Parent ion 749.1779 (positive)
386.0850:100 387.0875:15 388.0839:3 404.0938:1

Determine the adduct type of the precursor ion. [2M+Na]+. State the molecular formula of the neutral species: C18H18FNO4S. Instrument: Bruker timsTOF Pro 2. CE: stepped 20/40/60 eV. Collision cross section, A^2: 243.8.
